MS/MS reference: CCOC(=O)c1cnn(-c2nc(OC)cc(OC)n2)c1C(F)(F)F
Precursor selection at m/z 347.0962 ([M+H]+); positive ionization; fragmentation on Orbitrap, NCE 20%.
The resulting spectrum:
**major (over 30%)** 347.0964, 279.0530
**moderate (5 to 30%)** 327.0904, 319.0655, 299.0592
**minor (up to 5%)** 157.0606
